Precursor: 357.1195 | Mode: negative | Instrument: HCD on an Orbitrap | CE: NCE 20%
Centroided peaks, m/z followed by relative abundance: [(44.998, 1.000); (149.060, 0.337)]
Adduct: [M+HCOO]-
Formula: C15H20O7
Smiles: OCC=Cc1ccc(OC2OC(CO)C(O)C(O)C2O)cc1
Name: p-Coumaryl alcohol 4-O-glucoside
